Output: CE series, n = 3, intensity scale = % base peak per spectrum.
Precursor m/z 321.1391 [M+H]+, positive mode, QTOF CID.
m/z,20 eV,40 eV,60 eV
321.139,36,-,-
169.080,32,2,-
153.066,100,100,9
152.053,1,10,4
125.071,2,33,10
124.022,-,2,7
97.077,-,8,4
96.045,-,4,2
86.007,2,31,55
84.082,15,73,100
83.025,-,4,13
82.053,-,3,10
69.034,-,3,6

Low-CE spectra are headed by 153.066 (C7H9N2O2+); high-CE spectra are headed by 84.082 (C5H10N+).
{"fragments": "169.080 C8H13N2S+; 153.066 C7H9N2O2+; 152.053 C8H10NS+; 125.071 C6H9N2O+; 86.007 C3H4NS+; 84.082 C5H10N+; 83.025 C3H3N2O+", "formula": "C15H20N4O2S", "smiles": "Cc1noc(CCCC(=O)N2CCCCC2c2nccs2)n1"}
